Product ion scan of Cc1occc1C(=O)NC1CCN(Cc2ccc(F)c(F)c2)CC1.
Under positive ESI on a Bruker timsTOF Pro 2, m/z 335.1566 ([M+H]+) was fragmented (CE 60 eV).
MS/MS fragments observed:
101.020[9%]
107.030[5%] (C7H4F+)
109.029[58%] (C6H5O2+)
127.036[100%] (C7H5F2+)
